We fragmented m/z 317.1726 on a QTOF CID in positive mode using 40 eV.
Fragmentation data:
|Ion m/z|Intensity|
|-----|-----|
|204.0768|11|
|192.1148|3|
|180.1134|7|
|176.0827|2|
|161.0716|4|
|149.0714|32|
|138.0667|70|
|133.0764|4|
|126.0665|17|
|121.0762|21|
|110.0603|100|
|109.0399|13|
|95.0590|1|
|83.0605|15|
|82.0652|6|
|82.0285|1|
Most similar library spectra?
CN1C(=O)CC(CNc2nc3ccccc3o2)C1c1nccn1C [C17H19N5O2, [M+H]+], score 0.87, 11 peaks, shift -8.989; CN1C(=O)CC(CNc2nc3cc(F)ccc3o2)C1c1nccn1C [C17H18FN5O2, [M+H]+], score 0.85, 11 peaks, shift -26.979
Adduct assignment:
[M+H]+
Q: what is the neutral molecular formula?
C15H20N6O2
What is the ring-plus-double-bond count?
9
Does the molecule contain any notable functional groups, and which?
lactam, methoxy, imidazole, pyrimidine
Candidate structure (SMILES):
n1ccc(OC)nc1NCC1CC(=O)N(C)C1c1nccn1C
